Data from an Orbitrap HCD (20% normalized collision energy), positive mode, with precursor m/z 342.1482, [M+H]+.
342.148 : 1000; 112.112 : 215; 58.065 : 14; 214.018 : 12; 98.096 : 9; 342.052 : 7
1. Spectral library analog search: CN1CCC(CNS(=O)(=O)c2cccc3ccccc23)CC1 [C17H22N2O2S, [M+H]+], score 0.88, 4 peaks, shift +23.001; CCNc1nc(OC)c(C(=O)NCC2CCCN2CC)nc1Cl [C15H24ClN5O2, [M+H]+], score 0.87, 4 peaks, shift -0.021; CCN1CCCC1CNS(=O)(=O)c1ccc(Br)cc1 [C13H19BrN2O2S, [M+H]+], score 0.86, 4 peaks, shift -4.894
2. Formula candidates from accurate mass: C15H23N3O4S (0.0 ppm), C10H21ClF5N5 (+1.1 ppm), C14H25ClFNO5 (+1.2 ppm), C14H21FN5O2P (-2.2 ppm); 27 CHNOPSFCl formulas within 5 ppm
3. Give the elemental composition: C15H23N3O4S
4. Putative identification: Levosulpiride
5. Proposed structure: CCN1CCCC1CNC(=O)c1cc(S(N)(=O)=O)ccc1OC
